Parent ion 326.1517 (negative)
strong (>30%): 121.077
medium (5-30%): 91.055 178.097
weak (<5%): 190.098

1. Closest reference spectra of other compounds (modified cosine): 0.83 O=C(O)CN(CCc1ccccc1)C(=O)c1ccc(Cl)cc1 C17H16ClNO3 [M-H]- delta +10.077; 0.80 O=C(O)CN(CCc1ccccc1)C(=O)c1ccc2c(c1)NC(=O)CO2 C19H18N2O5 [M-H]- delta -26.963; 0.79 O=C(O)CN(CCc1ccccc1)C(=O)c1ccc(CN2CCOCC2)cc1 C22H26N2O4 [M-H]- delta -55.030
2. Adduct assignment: [M-H]-
3. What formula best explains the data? C18H21N3O3
4. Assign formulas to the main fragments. 178.097 C9H12N3O-, 121.077 C7H9N2-, 91.055 C7H7-
5. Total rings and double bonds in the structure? 10
6. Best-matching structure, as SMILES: O=C(O)CN(CCc1ccccc1)C(=O)c1cnc2n1CCCC2
7. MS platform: Bruker timsTOF Pro 2
8. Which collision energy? 40 eV
9. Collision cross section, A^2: 184.2
